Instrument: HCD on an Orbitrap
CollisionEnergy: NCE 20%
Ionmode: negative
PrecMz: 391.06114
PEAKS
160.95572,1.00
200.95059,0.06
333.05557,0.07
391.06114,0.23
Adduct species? [M-H]-. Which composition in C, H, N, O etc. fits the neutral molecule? C19H18Cl2N2O3. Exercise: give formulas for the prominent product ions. 333.05557 C17H15Cl2N2O-, 200.95059 C8H3Cl2O2-, 160.95572 C6H3Cl2O-. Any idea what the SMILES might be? O=C(COc1ccc(Cl)cc1Cl)Nc1cccc(N2CCCCC2=O)c1.
